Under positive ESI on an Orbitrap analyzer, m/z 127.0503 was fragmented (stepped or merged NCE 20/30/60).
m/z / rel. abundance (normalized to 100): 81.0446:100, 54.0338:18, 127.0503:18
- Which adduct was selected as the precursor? [M+H]+
- Mass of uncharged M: 126.0429
- Formula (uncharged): C5H6N2O2
- Top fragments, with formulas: 81.0446 C4H5N2+
- Resolved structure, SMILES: c1ncc(CC(=O)O)[nH]1
- Name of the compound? 4-imidazoleacetate
